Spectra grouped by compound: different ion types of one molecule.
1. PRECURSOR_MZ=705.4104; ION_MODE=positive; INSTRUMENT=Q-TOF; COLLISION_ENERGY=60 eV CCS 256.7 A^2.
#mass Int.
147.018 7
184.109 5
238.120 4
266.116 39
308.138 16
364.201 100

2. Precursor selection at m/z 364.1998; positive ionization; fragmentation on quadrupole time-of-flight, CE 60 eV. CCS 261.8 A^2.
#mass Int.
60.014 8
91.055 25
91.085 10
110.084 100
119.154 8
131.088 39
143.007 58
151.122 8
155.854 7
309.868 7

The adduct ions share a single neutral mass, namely 341.2106 from 705.4104 as [2M+Na]+; 341.2106 from 364.1998 as [M+Na]+.
Which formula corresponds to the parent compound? C20H27N3O2
Main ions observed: from the [2M+Na]+ precursor, 364.201 C20H27N3NaO2+; 308.138 C16H19N3NaO2+; 238.120 C14H17NNaO+; 184.109 C11H15NNa+; 147.018 C5H4N2NaO2+
Structure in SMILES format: CN(C(=O)CCc1nc(C(C)(C)C)no1)C1CCc2ccccc2C1
